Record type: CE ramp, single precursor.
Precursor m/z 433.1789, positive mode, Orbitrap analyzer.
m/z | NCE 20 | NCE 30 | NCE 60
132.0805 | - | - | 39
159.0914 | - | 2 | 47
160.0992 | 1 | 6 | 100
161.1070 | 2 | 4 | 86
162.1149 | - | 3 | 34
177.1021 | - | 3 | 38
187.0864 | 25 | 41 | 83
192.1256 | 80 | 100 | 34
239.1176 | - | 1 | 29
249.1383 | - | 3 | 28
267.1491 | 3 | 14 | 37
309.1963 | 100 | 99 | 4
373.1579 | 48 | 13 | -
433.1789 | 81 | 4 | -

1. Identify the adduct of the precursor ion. [M+H]+
2. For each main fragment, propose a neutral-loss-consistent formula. 373.1579 C20H25N2O3S+, 192.1256 C11H16N2O+, 187.0864 C11H11N2O+, 177.1021 C10H13N2O+, 162.1149 C10H14N2+, 161.1070 C10H13N2+, 160.0992 C10H12N2+, 159.0914 C10H11N2+
3. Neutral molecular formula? C22H28N2O5S
4. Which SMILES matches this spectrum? CCCOc1ccc(S(=O)(=O)Nc2ccc3c(c2)N(C(=O)COC)CCC3)cc1C
